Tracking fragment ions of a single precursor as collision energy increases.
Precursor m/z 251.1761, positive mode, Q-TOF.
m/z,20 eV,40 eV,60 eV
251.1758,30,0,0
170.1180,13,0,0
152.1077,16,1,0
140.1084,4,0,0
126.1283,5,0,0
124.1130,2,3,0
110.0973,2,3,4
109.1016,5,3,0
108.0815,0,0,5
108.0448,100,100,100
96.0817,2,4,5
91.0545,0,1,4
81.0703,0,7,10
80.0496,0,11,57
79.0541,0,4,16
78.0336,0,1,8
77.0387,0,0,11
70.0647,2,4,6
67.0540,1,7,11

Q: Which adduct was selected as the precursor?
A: [M+H]+
Q: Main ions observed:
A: 170.1180 C9H16NO2+, 152.1077 C9H14NO+, 108.0448 C6H6NO+, 80.0496 C5H6N+, 79.0541 C6H7+, 77.0387 C6H5+, 67.0540 C5H7+
Q: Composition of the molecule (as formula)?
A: C14H22N2O2
Q: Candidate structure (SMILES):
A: Cn1cccc1C(=O)N1CCCC(CCO)CC1
